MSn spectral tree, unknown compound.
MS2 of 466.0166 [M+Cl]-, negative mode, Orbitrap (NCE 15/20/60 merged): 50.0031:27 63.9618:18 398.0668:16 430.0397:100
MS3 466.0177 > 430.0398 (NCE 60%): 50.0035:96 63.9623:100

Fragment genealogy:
C17H19Cl3N3O4S- -(ClH)-> C17H18Cl2N3O4S-
1. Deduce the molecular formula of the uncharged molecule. C17H19Cl2N3O4S
2. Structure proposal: O=c1c(Cl)c(Cl)cnn1-c1ccc(S(=O)(=O)NC2CCC(CO)CC2)cc1
